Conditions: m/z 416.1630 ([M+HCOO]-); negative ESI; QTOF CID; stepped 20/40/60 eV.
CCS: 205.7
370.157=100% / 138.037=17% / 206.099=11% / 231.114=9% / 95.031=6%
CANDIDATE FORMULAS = C20H22FN3O3 (+0.7 ppm), C15H25F4N3OS (-1.7 ppm), C16H26FN5S2 (+9.2 ppm); 70 CHNOPSFCl formulas within 10 ppm
FORMULA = C20H22FN3O3
FRAGMENTS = 370.157 C20H21FN3O3-; 231.114 C13H15N2O2-; 206.099 C12H13FNO-; 138.037 C7H5FNO-; 95.031 C6H4F-
GROUPS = amide; methoxy; benzene ring; pyridine; piperidine; aryl fluoride
SMILES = COc1ccc(CNC(=O)C2CCN(C(=O)c3ccc(F)cc3)CC2)cn1
